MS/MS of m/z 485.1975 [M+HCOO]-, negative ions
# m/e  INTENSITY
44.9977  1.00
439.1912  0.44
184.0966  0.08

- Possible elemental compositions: C14H29F5N6O2S (0.0 ppm), C22H28N6O2S (-0.3 ppm), C29H28O4 (+1.2 ppm), C15H31F3N2O9 (+2.6 ppm), C18H36N2O6S2 (-5.0 ppm); 82 CHNOPSFCl formulas within 5 ppm
- Formula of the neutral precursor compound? C22H28N6O2S
- Which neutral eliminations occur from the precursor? CH2O2 (formic acid from the adduct) to 439.1912
- Structural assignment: CSc1ccc(CNC(=O)Cn2nc3c(N4CC(C)CC(C)C4)nccn3c2=O)cc1
- Instrument: Orbitrap ID-X
- CE: NCE 15
